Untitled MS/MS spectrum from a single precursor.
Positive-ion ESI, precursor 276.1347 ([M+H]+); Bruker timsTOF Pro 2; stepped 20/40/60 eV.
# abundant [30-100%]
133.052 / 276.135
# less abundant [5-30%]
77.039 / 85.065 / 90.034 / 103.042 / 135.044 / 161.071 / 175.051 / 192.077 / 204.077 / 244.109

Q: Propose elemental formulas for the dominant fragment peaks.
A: 244.109 C13H14N3O2+; 204.077 C10H10N3O2+; 192.077 C9H10N3O2+; 175.051 C9H7N2O2+; 85.065 C5H9O+
Q: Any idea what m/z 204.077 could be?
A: C10H10N3O2+
Q: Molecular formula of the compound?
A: C14H17N3O3
Q: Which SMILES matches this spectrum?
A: COc1ccc(-c2nnc(N3CC(C)(OC)C3)o2)cc1
Q: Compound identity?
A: 2-(3-methoxy-3-methylazetidin-1-yl)-5-(4-methoxyphenyl)-1,3,4-oxadiazole
